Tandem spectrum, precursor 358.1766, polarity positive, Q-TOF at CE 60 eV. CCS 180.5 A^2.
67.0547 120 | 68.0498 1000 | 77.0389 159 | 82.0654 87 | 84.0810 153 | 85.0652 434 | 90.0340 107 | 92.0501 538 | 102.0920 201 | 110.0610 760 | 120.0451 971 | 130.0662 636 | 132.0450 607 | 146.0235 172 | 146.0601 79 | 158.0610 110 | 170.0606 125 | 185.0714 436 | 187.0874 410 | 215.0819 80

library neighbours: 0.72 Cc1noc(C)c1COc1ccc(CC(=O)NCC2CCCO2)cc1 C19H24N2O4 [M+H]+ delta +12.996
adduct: [M+H]+
neutral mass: 357.1689
formula: C19H23N3O4
diagnostic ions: 77.0389 = phenyl
groups: amide; benzene ring
name: 2-[2-(3,5-dimethyl-1,2-oxazol-4-yl)acetamido]-N-[(oxolan-2-yl)methyl]benzamide
smiles: Cc1noc(C)c1CC(=O)Nc1ccccc1C(=O)NCC1CCCO1
